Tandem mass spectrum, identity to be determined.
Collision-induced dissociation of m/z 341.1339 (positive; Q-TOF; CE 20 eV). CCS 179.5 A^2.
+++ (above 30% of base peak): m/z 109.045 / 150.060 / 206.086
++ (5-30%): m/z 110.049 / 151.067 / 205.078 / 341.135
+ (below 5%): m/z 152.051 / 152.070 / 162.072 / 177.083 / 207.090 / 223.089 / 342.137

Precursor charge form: [M+H]+. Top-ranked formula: C16H21FN2O3S. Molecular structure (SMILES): CC(C)CCS(=O)(=O)C(C)c1nc(Cc2ccc(F)cc2)no1.
